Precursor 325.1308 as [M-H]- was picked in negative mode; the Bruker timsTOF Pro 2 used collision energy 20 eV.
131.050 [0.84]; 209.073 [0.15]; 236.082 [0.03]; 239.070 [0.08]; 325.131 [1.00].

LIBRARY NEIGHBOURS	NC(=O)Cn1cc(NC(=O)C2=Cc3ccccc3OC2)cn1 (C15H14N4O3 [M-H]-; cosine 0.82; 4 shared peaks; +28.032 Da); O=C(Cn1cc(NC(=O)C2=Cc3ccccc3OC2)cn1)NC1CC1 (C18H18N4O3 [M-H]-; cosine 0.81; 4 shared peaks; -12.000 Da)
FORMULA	C17H18N4O3
FRAGMENTS	209.073 C13H9N2O-; 131.050 C9H7O-
GROUPS	amide, benzene ring, pyrazole
NAME	N-{1-[(dimethylcarbamoyl)methyl]-1H-pyrazol-4-yl}-2H-chromene-3-carboxamide
SMILES	CN(C)C(=O)Cn1cc(NC(=O)C2=Cc3ccccc3OC2)cn1
